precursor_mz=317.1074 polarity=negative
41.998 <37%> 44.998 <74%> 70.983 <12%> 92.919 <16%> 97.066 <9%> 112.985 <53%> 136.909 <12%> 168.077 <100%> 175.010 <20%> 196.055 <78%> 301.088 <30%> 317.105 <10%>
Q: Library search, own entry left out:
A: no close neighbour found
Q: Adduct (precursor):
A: [M-H]-
Q: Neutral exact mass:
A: 318.1150
Q: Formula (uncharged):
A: C15H18N4O2S
Q: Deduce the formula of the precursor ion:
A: C15H17N4O2S-
Q: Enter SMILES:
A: CC(C)(C)c1nnc(SCC(=O)c2ccccc2)n(N)c1=O
Q: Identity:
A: 4-amino-6-tert-butyl-3-[(2-oxo-2-phenylethyl)sulfanyl]-1,2,4-triazin-5(4H)-one
Q: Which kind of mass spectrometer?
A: Orbitrap ID-X, MSn scans merged into one pseudo-MS2
Q: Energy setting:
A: merged NCE 20/30/40/60
